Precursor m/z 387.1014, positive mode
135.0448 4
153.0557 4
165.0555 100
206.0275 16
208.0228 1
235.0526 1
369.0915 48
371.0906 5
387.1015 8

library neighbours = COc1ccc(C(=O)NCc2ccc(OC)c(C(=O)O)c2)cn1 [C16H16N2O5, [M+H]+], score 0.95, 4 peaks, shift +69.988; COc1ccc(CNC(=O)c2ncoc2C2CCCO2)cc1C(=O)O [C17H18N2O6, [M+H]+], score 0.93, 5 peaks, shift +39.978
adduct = [M+H]+
formula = C19H18N2O5S
precursor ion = C19H19N2O5S+
fragments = 369.0915 C19H17N2O4S+, 206.0275 C10H8NO2S+, 165.0555 C9H9O3+, 153.0557 C8H9O3+, 135.0448 C8H7O2+
diagnostic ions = 135.0448 = methylenedioxybenzyl or methoxybenzoyl
groups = carboxylic acid; amide; lactam; methoxy; thioether; benzene ring
smiles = COc1ccc(CNC(=O)c2ccc3c(c2)NC(=O)C(C)S3)cc1C(=O)O
instrument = Bruker timsTOF Pro 2
collision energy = 20 eV
ccs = 185.2
